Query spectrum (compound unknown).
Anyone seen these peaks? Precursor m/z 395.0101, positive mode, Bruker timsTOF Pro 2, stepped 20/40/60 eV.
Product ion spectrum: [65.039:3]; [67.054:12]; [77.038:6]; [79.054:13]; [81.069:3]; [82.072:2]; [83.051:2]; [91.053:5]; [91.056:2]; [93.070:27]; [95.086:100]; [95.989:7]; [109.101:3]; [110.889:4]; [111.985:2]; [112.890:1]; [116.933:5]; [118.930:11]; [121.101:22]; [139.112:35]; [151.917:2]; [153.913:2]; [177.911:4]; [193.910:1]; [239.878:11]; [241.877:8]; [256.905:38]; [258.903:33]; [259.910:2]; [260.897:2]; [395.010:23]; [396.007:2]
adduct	[M+H]+
neutral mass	394.0020
precursor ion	C13H20BrN2O3S2+
formula	C13H19BrN2O3S2
rdbe	5
smiles	Cc1nc(S(=O)(=O)NC2CCCC23CCOCC3)sc1Br
